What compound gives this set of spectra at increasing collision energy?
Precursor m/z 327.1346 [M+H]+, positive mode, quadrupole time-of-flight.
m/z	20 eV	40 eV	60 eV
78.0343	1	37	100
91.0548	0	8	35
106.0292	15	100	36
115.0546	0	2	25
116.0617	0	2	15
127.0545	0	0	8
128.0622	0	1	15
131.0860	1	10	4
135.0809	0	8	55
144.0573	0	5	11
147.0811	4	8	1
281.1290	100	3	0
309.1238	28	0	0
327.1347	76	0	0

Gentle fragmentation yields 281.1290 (C17H17N2O2+) as the main ion, while stronger fragmentation makes 78.0343 (C5H4N+) the main ion.
State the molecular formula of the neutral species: C18H18N2O4. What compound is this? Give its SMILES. COc1ccc2c(c1)N(C(=O)c1ccnc(C(=O)O)c1)CCCC2.
